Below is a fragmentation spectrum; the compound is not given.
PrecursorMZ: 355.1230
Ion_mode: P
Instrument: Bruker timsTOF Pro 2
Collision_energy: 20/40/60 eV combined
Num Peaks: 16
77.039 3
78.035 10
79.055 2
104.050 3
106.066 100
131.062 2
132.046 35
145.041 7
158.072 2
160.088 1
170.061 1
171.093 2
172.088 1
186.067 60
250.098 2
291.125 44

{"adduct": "[M+H]+", "neutral_mass": "354.1150", "precursor_ion": "C18H19N4O2S+", "diagnostic_ions": "77.039 = phenyl", "formula": "C18H18N4O2S", "smiles": "c1cccc(CS(C)=O)c1NC(=O)c1cnn(-c2ccccn2)c1C"}
